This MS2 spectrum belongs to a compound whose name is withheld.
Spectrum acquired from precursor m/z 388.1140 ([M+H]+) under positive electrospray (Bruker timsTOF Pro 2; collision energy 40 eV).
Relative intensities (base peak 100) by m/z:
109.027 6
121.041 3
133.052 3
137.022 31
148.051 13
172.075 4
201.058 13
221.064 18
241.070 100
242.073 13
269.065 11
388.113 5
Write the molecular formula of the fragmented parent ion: C17H13F3N7O+. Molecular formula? C17H12F3N7O. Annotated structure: N#Cc1nccc(N2CCC(c3nc(-c4cccnc4)no3)(C(F)(F)F)C2)n1.
